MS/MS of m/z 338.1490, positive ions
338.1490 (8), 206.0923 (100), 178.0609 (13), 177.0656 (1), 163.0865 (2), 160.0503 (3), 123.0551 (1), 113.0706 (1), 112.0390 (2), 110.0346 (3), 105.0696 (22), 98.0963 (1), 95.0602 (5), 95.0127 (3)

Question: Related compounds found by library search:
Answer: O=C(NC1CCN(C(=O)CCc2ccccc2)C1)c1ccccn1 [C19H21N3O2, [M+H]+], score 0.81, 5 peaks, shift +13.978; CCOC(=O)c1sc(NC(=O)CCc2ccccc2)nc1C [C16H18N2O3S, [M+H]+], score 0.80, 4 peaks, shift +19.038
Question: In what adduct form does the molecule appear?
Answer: [M+H]+
Question: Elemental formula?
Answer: C19H19N3O3
Question: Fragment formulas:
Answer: 206.0923 C10H12N3O2+, 178.0609 C8H8N3O2+, 160.0503 C8H6N3O+, 105.0696 C8H9+, 95.0602 C5H7N2+
Question: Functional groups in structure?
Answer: amide, benzene ring, pyrrolidine, furan
Question: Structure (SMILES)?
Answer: Cc1ccccc1CC(=O)N1CCC(c2noc(-c3ccco3)n2)C1
Question: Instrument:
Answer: Orbitrap ID-X
Question: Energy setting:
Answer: NCE 30
